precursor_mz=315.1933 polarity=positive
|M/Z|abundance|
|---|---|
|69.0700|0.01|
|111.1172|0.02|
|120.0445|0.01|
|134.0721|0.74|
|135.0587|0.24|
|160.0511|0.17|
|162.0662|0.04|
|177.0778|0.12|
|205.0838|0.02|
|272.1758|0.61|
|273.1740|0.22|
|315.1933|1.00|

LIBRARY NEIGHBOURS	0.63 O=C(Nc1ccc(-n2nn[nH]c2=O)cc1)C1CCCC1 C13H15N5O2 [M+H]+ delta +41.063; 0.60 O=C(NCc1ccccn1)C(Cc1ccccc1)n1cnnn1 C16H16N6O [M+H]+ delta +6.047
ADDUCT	[M+H]+
CANDIDATE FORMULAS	C18H25F3O (+0.9 ppm), C16H22N6O (+1.6 ppm), C12H27FN2O6 (+2.3 ppm); 23 CHNOPSFCl formulas within 10 ppm
FORMULA	C16H22N6O
SMILES	CC1CC(C)CC(NC(=O)c2cccc(-n3nnnc3N)c2)C1
INSTRUMENT	Bruker timsTOF Pro 2
COLLISION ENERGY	20 eV
CCS	193.4
